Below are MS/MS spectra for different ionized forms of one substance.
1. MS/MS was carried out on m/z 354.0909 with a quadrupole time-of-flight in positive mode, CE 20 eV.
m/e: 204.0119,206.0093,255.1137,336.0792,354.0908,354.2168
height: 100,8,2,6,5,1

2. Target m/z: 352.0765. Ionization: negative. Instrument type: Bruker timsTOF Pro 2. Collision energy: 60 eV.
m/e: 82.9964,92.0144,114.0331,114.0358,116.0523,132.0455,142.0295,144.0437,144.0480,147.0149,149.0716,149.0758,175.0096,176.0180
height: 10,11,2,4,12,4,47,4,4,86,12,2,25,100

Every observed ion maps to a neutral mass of 353.0836 from 354.0909 as [M+H]+, 353.0838 from 352.0765 as [M-H]-.
{"formula": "C18H15N3O3S", "fragments": "from the [M-H]- precursor, 176.0180 C9H6NOS-; 175.0096 C9H5NOS-; 149.0716 C8H9N2O-; 147.0149 C8H5NS-; 142.0295 C9H4NO-", "smiles": "c1(=O)[nH]c(-c2cccs2)ccc1C(=O)Nc1ccc(CC(N)=O)cc1"}
